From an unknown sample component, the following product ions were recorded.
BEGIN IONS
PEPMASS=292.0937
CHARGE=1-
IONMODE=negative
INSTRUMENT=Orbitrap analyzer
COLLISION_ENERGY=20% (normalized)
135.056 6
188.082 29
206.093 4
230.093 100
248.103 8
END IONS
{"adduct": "[M-H]-", "neutral_mass": "293.1012", "precursor_ion": "C13H14N3O5-", "formula": "C13H15N3O5", "rdbe": "8", "np_class": "Alkaloids > Anthranilic acid alkaloids", "groups": "carboxylic acid; amide; benzene ring", "name": "3-[[1-(2-carbamoylanilino)-1-oxopropan-2-yl]amino]-3-oxopropanoic acid", "smiles": "CC(NC(=O)CC(=O)O)C(=O)Nc1ccccc1C(N)=O", "reported_from": "Penicillium chrysogenum"}
